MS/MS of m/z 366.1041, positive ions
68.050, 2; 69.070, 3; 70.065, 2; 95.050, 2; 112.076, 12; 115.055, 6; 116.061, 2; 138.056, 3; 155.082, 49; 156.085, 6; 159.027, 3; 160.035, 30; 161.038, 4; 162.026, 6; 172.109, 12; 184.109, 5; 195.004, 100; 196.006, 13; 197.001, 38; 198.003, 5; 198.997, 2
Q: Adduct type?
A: [M+H]+
Q: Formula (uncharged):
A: C17H20ClN3O2S
Q: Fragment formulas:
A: 195.004 C10H8ClS+, 184.109 C8H14N3O2+, 172.109 C7H14N3O2+, 160.035 C10H8S+, 159.027 C10H7S+, 155.082 C7H11N2O2+, 138.056 C7H8NO2+, 112.076 C6H10NO+
Q: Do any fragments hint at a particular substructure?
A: 70.065 = pyrrolinium (proline/pyrrolidine immonium)
Q: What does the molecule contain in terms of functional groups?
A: amide; urea; benzene ring; pyrrolidine; thiophene; aryl chloride
Q: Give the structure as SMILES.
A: c1cc2sc(CNC(=O)N3CCC(CC(N)=O)C3)c(C)c2cc1Cl
Q: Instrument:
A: Bruker timsTOF Pro 2
Q: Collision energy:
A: 20/40/60 eV combined
Q: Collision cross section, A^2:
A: 183.4
